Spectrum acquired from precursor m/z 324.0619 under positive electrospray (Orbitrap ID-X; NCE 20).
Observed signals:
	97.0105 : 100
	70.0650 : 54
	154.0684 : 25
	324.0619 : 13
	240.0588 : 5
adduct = [M+H]+
formula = C16H15ClFNOS
smiles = O=C(Cc1c(F)cccc1Cl)N(Cc1ccsc1)C1CC1
